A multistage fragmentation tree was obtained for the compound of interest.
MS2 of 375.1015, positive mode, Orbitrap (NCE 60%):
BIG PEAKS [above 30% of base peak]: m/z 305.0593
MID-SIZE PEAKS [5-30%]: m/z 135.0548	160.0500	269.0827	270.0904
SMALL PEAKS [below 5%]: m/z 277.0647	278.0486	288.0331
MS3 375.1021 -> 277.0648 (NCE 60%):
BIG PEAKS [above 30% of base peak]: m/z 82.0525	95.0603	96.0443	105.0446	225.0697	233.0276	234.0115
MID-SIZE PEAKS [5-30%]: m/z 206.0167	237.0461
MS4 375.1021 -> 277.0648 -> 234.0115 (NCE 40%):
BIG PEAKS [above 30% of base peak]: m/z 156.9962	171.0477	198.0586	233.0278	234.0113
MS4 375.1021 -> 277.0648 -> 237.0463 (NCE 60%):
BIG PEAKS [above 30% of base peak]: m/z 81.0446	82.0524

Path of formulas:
C18H17ClFN4O2+ -(C5H6O2)-> C13H11ClFN4+ -(C3H7)-> C10H4ClFN4+
C18H17ClFN4O2+ -(C5H6O2)-> C13H11ClFN4+ -(C2H2N)-> C11H9ClFN3+
1. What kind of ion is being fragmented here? [M+H]+
2. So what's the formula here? C18H16ClFN4O2
3. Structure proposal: Nc1cc2c(Nc3ccc(F)c(Cl)c3)ncnc2cc1OC1CCOC1
